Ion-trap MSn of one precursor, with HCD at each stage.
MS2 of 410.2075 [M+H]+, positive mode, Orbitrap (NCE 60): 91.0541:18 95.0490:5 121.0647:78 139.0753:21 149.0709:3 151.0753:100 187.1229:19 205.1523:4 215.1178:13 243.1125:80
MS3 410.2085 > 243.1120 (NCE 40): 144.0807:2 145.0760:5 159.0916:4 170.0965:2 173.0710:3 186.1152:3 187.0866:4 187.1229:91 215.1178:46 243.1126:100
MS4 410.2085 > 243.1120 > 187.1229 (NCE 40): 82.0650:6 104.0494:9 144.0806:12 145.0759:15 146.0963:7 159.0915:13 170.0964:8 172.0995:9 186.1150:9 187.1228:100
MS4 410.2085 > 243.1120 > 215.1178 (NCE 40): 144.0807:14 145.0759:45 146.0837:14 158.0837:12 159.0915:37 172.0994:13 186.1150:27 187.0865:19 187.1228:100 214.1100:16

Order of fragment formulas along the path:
C23H28N3O4+ -(C9H13NO2)-> C14H15N2O2+ -(C2O2)-> C12H15N2+
C23H28N3O4+ -(C9H13NO2)-> C14H15N2O2+ -(CO)-> C13H15N2O+
{"formula": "C23H27N3O4", "name": "N-[(2,4-DIMETHOXYPHENYL)METHYL]-5-METHYL-6-OXO-5H,6H,6AH,7H,8H,9H,10H-PYRIDO[1,2-A]QUINOXALINE-3-CARBOXAMIDE", "smiles": "COc1ccc(CNC(=O)c2ccc3c(c2)N(C)C(=O)C2CCCCN32)c(OC)c1"}
